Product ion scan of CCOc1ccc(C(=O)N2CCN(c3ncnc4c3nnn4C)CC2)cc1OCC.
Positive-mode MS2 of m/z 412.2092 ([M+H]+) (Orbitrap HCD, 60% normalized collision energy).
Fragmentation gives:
# HIGH [over 30%]
137.0229 165.0542
# MID [5 to 30%]
193.0856
# LOW [up to 5%]
81.0331 109.0280 127.0384
